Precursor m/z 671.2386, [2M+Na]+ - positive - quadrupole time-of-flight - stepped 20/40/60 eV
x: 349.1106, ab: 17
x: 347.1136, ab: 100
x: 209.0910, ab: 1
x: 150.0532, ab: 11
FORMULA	C16H21ClN2O3
RDBE	7
NAME	(2R)-1-({[1-(4-chlorophenyl)ethyl](methyl)carbamoyl}methyl)pyrrolidine-2-carboxylic acid
SMILES	N1(CC(=O)N(C)C(C)c2ccc(Cl)cc2)CCCC1C(=O)O
